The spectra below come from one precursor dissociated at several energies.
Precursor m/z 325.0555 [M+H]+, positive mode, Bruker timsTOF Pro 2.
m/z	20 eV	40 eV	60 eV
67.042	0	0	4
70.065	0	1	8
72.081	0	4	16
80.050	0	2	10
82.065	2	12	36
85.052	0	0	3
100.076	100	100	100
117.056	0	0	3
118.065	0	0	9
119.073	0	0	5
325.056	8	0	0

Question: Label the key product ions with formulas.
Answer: 100.076 C5H10NO+; 82.065 C5H8N+; 80.050 C5H6N+; 72.081 C4H10N+
Question: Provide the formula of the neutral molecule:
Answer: C14H17BrN2O2
Question: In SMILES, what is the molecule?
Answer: CC1OCCNC1C(=O)N1CCc2cc(Br)ccc21
